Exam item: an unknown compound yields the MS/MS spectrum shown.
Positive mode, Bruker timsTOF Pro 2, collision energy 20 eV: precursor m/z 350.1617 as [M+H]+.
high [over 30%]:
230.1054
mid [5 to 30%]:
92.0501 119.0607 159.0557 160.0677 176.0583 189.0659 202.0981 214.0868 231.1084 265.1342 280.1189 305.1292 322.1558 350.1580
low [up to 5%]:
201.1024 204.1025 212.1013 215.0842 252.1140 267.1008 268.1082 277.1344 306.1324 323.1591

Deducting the [M+H]+ adduct from the precursor gives 350.1617 - 1.0073 = 349.1544 Da.
Considering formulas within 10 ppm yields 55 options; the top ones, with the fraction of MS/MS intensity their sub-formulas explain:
C10H21FN9O2P +1.3 ppm, 80%
C19H19N5O2 +1.6 ppm, 87%
C16H20FN5O3 -1.7 ppm, 79%
C11H23N7O4S +3.4 ppm, 81%
C14H20ClN9 +4.0 ppm, 82%
C19H19N5O2 is favoured by the fragmentation data (+1.6 ppm; RDBE 13).
Explaining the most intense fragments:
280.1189 C15H14N5O+, loss of C4H6O
230.1054 C11H12N5O+, loss of C8H8O
92.0501 C6H6N+, loss of C13H14N4O2
Likely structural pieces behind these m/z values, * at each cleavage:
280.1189 *c1ccccc1N(*)C(=O)c1cn(Cc2ccccn2)nn1
92.0501 *Cc1ccccn1
These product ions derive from C(C)C1CN(C(=O)c2cn(Cc3ccccn3)nn2)c2ccccc2O1, molecular formula C19H19N5O2.
Some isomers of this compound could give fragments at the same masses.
